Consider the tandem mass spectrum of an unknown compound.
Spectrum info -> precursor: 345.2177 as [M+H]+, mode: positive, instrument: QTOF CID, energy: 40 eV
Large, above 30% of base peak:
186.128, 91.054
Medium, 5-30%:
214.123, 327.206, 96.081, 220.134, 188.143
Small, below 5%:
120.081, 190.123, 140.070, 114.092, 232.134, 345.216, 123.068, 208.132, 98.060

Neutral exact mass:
344.2100
Precursor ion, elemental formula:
C20H29N2O3+
Fragment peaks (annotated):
327.206 C20H27N2O2+; 220.134 C13H18NO2+; 214.123 C14H16NO+; 188.143 C13H18N+; 186.128 C13H16N+; 96.081 C6H10N+; 91.054 C7H7+
m/z 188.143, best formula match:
C13H18N+
So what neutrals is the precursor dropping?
H2O (water) to 327.206
Key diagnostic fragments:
91.054 = benzyl/tropylium
Formula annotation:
C20H28N2O3
How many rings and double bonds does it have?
8
Substructures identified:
amide, alcohol, tertiary amine, benzene ring, piperidine, morpholine
Can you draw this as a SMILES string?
C1COCC2(CC2)N1C(=O)CC1(O)CCCN(Cc2ccccc2)C1
Which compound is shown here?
2-(1-benzyl-3-hydroxypiperidin-3-yl)-1-{7-oxa-4-azaspiro[2.5]octan-4-yl}ethan-1-one
